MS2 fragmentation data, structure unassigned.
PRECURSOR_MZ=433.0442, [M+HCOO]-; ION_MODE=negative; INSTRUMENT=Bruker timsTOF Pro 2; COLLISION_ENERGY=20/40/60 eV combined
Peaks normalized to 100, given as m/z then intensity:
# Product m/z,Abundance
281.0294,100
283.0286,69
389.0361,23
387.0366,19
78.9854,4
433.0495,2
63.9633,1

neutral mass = 388.0456
precursor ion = C16H22BrN2O5S-
fragments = 387.0366 C15H20BrN2O3S-, 281.0294 C12H14BrN2O-, 78.9854 CH3O2S-
neutral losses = CH2O2 (formic acid from the adduct) to 387.0366
formula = C15H21BrN2O3S
rdbe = 6
groups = sulfone, urea, benzene ring, aryl bromide
smiles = CS(=O)(=O)CCNC(=O)NC(c1ccc(Br)cc1)C1CCC1
